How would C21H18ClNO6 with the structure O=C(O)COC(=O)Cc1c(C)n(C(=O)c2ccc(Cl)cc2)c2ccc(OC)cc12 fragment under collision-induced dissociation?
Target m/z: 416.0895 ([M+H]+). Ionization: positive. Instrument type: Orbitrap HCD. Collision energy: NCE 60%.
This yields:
138.9940:100[C7H4ClO+] 139.0055:24 129.0097:20 174.0910:3[C11H12NO+] 111.0436:2 110.9993:2[C6H4Cl+]
